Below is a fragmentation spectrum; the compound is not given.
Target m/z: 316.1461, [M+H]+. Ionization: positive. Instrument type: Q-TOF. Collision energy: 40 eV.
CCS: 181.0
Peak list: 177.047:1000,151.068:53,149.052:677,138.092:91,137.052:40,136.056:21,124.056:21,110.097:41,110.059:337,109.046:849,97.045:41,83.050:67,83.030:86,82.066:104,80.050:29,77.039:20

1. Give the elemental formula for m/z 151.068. C8H8FN2+
2. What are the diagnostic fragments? 109.046 = fluorobenzyl
3. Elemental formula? C17H18FN3O2
4. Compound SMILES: CCc1noc(CC)c1Cc1nc(-c2ccc(C)c(F)c2)no1
